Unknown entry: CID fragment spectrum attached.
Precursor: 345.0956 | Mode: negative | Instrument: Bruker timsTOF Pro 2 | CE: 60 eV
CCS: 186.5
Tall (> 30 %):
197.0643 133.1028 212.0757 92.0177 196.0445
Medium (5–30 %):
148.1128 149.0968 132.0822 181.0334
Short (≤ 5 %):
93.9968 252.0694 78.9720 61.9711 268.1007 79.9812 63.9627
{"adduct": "[M-H]-", "neutral_mass": "346.1021", "precursor_ion": "C14H21N2O4S2-", "formula": "C14H22N2O4S2", "rdbe": "5", "groups": "sulfonamide; benzene ring", "smiles": "CC(C)(C)c1ccc(S(=O)(=O)NCC(=O)N=S(C)(C)=O)cc1"}
